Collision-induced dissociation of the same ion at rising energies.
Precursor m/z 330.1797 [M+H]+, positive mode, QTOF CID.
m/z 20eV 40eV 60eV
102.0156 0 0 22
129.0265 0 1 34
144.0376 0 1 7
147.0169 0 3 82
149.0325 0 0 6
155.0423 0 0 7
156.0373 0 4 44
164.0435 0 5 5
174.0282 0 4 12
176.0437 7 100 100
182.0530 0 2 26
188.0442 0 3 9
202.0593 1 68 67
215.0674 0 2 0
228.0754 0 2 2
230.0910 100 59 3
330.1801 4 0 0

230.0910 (C10H11F3N3+) rules the low-energy spectrum, and 176.0437 (C6H5F3N3+) rules the high-energy one.
fragments: 230.0910 C10H11F3N3+; 202.0593 C8H7F3N3+; 176.0437 C6H5F3N3+; 174.0282 C6H3F3N3+; 156.0373 C6H4F2N3+; 147.0169 C5H2F3N2+
formula: C16H22F3N3O
smiles: c1cc(C(F)(F)F)nc(N2CCC(OCC3CCCC3)CC2)n1
